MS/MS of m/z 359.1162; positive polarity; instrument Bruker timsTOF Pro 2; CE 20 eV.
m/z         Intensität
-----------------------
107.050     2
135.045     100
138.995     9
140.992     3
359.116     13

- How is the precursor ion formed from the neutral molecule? [M+H]+
- Calculate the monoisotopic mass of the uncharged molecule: 358.1084
- Suggest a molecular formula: C19H19ClN2O3
- Characteristic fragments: 135.045 = methylenedioxybenzyl or methoxybenzoyl
- Inferred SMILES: COc1cccc(C(=O)N2CCN(C(=O)c3ccccc3Cl)CC2)c1
- Structure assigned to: 1-(2-chlorobenzoyl)-4-(3-methoxybenzoyl)piperazine
